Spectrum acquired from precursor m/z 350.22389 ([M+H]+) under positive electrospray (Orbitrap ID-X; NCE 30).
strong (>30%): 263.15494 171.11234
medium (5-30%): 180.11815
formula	C19H28FN3O2
fragments	263.15494 C15H20FN2O+, 180.11815 C11H15FN+, 171.11234 C8H15N2O2+
neutral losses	C4H9NO (morpholine) to 263.15494
groups	tertiary amine; urea; benzene ring; morpholine; pyrrolidine; aryl fluoride
smiles	c1cc(CC2CCCN2C(=O)NC(C)CN2CCOCC2)ccc1F
